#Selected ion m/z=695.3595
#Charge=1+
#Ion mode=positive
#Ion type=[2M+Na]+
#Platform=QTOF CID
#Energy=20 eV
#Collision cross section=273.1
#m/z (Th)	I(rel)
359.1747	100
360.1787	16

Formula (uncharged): C18H25FN2O3. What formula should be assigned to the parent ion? C36H50F2N4NaO6+. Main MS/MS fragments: 359.1747 C18H25FN2NaO3+.
